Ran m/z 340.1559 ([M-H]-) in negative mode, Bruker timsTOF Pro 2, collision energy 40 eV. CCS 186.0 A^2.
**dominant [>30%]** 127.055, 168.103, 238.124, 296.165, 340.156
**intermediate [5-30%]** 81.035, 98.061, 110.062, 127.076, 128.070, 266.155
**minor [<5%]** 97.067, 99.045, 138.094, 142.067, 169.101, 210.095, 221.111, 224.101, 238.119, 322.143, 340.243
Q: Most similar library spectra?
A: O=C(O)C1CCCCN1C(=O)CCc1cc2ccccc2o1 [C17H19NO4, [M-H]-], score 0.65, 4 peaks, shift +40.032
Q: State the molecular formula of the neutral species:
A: C20H23NO4
Q: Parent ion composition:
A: C20H22NO4-
Q: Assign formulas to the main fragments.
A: 296.165 C19H22NO2-, 266.155 C18H20NO-, 238.124 C16H16NO-, 168.103 C9H14NO2-, 128.070 C6H10NO2-, 127.055 C10H7-, 98.061 C5H8NO-, 81.035 C5H5O-
Q: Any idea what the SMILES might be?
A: CC1CC(C(=O)NC(C)(C)c2ccc3ccccc3c2)OC1C(=O)O
